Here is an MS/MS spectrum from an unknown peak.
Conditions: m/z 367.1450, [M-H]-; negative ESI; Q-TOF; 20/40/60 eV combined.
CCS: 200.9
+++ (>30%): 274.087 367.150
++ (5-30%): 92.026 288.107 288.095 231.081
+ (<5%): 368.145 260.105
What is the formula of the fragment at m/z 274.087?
C18H12NO2-
Elemental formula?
C24H20N2O2
Structure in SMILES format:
O=C(NCc1ccc2ccccc2c1)c1cccc(OCc2cccnc2)c1
